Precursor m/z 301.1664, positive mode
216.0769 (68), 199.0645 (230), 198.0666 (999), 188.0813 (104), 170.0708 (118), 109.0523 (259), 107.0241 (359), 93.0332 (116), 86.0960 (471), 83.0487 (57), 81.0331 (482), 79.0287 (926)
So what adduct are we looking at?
[M+H]+
Neutral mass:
300.1586
What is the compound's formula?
C16H20N4O2
Which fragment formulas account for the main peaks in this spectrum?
198.0666 C11H8N3O+, 81.0331 C5H5O+, 79.0287 C4H3N2+
Neutral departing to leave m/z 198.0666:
C5H13NO
What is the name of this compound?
N-[2-(furan-2-yl)-2-(piperidin-1-yl)ethyl]pyrazine-2-carboxamide
Propose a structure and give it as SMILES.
O=C(NCC(c1ccco1)N1CCCCC1)c1cnccn1
Instrument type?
Bruker timsTOF Pro 2
Collision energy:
40 eV
Collision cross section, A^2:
168.8
